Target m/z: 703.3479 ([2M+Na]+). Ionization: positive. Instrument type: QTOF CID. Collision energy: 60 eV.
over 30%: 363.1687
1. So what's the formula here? C20H24N2O3
2. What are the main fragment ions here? 363.1687 C20H24N2NaO3+
